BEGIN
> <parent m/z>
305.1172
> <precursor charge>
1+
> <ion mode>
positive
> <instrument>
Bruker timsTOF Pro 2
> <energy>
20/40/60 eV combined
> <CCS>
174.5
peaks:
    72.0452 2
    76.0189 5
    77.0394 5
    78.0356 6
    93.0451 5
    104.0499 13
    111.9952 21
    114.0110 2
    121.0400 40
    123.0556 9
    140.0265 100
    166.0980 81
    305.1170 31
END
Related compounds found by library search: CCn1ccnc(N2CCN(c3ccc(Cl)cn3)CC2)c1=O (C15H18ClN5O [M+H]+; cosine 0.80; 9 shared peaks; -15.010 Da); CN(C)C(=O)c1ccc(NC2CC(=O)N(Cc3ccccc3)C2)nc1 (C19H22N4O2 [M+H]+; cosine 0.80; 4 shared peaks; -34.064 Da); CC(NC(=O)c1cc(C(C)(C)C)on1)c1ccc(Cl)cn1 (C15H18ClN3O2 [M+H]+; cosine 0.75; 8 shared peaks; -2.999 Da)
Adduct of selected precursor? [M+H]+
Candidate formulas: C8H16F4N6S (+2.0 ppm), C15H17ClN4O (+2.7 ppm), C18H15F3O (+8.0 ppm), C18H13FN4 (-8.2 ppm); 51 CHNOPSFCl formulas within 10 ppm
Identify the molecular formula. C15H17ClN4O
Give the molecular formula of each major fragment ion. 166.0980 C8H12N3O+; 140.0265 C7H7ClN+; 121.0400 C6H5N2O+
Functional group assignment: amide; pyridine; aryl chloride
Structure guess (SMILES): CC(Nc1ccc(C(=O)N(C)C)cn1)c1ccc(Cl)cn1
Chemical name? 6-{[(1S)-1-(5-chloropyridin-2-yl)ethyl]amino}-N,N-dimethylpyridine-3-carboxamide
